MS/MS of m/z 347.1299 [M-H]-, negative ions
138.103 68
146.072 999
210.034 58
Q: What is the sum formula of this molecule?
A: C15H20N6O2S
Q: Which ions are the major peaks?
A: 210.034 C8H8N3O2S-, 146.072 C8H8N3-, 138.103 C7H12N3-
Q: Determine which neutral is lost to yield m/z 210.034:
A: C7H11N3
Q: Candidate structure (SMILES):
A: Cc1nn(C)c2ncc(S(=O)(=O)Nc3cc(C(C)(C)C)n[nH]3)cc12
Q: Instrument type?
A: Bruker timsTOF Pro 2
Q: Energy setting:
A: 60 eV
Q: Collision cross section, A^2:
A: 251.8
